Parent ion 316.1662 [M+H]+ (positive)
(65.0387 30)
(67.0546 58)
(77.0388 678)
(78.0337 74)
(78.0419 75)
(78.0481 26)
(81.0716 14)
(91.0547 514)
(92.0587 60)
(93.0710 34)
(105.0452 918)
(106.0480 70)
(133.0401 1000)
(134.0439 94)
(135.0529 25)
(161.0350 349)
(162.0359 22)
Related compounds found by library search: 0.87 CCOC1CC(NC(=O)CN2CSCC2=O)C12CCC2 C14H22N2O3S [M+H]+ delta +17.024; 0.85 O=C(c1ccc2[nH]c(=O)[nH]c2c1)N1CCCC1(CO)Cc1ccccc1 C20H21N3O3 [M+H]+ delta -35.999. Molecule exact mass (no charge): 315.1583. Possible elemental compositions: C17H21N3O3 (+2.0 ppm), C14H28ClF2NS (-3.1 ppm), C12H27FNO5P (-6.9 ppm), C10H26N3O6P (+9.5 ppm); 34 CHNOPSFCl formulas within 10 ppm. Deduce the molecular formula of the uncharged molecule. C17H21N3O3. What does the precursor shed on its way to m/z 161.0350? C9H17NO. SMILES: CCOC1CC(NC(=O)c2ccc3[nH]c(=O)[nH]c3c2)C12CCC2. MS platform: Bruker timsTOF Pro 2. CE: 60 eV. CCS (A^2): 184.5.
